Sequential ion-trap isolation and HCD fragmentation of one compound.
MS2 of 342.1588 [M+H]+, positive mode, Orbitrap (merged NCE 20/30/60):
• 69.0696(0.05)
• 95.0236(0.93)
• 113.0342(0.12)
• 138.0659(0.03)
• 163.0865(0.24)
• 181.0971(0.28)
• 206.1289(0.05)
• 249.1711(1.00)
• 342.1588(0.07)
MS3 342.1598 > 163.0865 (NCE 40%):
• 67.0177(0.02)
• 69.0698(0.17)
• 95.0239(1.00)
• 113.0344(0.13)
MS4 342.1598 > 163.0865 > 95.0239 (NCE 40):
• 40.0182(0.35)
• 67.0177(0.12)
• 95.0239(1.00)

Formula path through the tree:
C14H24N5O3S+ -(C5H13N3O2S)-> C9H11N2O+ -(C5H8)-> C4H3N2O+
- Molecular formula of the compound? C14H23N5O3S
- Inferred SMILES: CNS(=O)(=O)N1CCN(C(=O)c2ccn(C3CCCC3)n2)CC1
